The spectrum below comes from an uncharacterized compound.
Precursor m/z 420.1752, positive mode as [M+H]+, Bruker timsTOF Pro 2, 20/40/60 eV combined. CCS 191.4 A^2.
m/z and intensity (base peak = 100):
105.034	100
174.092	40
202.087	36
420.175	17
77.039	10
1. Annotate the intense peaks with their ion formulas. 202.087 C12H12NO2+; 174.092 C11H12NO+; 105.034 C7H5O+; 77.039 C6H5+
2. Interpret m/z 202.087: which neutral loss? C12H14N2S
3. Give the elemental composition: C24H25N3O2S
4. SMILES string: Cc1nc(-c2ccc(CCNC(=O)C3CCCN3C(=O)c3ccccc3)cc2)cs1
